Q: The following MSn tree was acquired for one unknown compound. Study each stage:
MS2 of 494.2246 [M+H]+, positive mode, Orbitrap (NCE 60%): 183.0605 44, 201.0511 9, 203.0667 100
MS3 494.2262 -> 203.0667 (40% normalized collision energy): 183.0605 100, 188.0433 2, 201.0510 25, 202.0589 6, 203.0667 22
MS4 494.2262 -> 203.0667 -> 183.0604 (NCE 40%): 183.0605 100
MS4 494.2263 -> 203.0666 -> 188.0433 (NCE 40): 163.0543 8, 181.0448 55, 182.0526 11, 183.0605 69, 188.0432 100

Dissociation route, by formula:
C28H30F2N3O3+ -(C15H21N3O3)-> C13H9F2+ -(FH)-> C13H8F+
C28H30F2N3O3+ -(C15H21N3O3)-> C13H9F2+ -(CH3)-> C12H6F2+
{"formula": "C28H29F2N3O3", "smiles": "c1cc(C(c2ccc(F)cc2)N2CCN(C(=O)NC(Cc3ccccc3)C(=O)OC)CC2)ccc1F"}
